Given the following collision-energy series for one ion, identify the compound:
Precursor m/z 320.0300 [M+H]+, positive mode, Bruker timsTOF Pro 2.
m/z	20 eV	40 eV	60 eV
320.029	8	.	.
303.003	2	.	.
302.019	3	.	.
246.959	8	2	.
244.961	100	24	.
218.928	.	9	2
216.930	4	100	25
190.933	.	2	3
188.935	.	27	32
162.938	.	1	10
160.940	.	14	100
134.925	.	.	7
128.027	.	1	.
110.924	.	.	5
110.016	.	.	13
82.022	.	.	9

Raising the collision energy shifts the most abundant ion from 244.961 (C9H7BrFO2+) to 160.940 (C5H3BrF+).
FORMULA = C12H15BrFNO3
SMILES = CCOc1ccc(Br)c(C(=O)NC(C)CO)c1F
